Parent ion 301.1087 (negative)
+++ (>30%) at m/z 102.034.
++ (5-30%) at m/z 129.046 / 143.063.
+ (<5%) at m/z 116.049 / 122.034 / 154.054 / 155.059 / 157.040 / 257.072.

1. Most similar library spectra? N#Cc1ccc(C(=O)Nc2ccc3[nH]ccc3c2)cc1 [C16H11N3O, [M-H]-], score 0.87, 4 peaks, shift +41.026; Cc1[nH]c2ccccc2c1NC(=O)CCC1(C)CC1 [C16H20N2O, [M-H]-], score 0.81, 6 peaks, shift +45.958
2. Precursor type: [M-H]-
3. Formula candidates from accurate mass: C14H19FO6 (-2.0 ppm), C18H14N4O (-2.6 ppm), C8H23N4O4PS (-5.9 ppm), C9H21Cl2FN6 (-9.6 ppm); 44 CHNOPSFCl formulas within 10 ppm
4. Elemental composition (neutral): C18H14N4O
5. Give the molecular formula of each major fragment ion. 155.059 C10H7N2-; 129.046 C8H5N2-; 102.034 C7H4N-
6. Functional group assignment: amide; nitrile; benzene ring; pyrazole
7. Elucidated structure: Cc1c(NC(=O)c2ccc(C#N)cc2)cnn1-c1ccccc1
8. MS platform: Bruker timsTOF Pro 2
9. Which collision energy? 60 eV
10. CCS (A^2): 176.3
